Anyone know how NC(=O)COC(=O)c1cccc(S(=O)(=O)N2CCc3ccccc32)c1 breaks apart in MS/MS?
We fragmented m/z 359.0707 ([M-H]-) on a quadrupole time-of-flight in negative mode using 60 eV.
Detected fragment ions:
76.031	18
77.042	2
116.049	4
116.052	24
118.066	72
119.037	4
119.040	18
120.022	100
139.993	4
177.038	3
177.042	3
177.047	4
